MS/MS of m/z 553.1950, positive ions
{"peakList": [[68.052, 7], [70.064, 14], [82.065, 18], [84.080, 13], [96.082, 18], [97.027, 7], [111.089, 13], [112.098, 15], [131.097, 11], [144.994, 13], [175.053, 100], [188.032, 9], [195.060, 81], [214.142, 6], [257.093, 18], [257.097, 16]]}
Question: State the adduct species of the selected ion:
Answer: [2M+H]+
Question: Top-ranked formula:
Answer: C11H17FN2O3S
Question: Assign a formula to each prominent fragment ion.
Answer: 195.060 C6H12FN2O2S+, 112.098 C6H12N2+, 96.082 C6H10N+, 82.065 C5H8N+, 70.064 C4H8N+
Question: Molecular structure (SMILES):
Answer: N1CCN(S(=O)(=O)c2ccc(C)o2)CC(C)(F)C1
Question: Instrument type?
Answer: Bruker timsTOF Pro 2
Question: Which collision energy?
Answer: 60 eV
Question: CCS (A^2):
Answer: 221.0
